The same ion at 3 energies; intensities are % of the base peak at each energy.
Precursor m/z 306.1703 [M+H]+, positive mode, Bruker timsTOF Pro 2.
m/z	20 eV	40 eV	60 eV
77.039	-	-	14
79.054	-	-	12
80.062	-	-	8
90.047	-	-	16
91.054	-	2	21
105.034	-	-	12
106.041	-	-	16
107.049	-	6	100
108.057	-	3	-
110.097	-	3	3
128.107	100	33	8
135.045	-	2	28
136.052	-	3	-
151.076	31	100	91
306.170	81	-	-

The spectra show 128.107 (C7H14NO+) as the strongest signal at low energy, with 107.049 (C7H7O+) taking its place at high energy.
Interpreted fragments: 151.076 C9H11O2+, 135.045 C8H7O2+, 128.107 C7H14NO+, 107.049 C7H7O+, 106.041 C7H6O+, 105.034 C7H5O+, 91.054 C7H7+, 90.047 C7H6+
Molecular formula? C17H23NO4
Structure, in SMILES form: COc1ccc(CC(=O)N2CCOC3CCCC32)cc1OC
Compound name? 2-(3,4-dimethoxyphenyl)-1-{octahydrocyclopenta[b][1,4]oxazin-4-yl}ethan-1-one
